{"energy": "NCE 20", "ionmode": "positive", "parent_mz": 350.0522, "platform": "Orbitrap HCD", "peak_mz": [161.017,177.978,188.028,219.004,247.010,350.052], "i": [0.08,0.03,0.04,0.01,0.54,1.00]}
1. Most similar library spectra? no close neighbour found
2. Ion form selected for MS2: [M+H]+
3. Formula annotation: C17H11N5S2
4. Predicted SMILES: N1=C(c2ccccc2)CSc2nnc(-c3nc4ccccc4s3)n21
